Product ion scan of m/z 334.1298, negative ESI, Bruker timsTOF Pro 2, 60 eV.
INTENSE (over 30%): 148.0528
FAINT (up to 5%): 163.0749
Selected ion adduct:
[M-H]-
What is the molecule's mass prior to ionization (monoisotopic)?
335.1369
Formula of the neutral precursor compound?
C17H21NO6
Functional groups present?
carboxylic acid; amide; methoxy; benzene ring; morpholine
Top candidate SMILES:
CC=Cc1ccc(OCC(=O)N2CCOCC2C(=O)O)c(OC)c1
